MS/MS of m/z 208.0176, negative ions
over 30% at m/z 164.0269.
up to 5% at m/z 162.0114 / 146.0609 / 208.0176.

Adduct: [M-H]-
Formula: C10H8ClNO2
Smiles: O=C(O)Cc1c[nH]c2cc(Cl)ccc12
Instrument: Orbitrap ID-X
Collision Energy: NCE 20
